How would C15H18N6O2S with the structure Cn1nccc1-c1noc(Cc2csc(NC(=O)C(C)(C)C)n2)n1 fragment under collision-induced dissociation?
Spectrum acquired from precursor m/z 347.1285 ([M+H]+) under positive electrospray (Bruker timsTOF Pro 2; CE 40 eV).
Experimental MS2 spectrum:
96.056 4
108.056 5
113.017 37
123.067 100
124.051 5
141.012 9
197.075 19
225.070 4
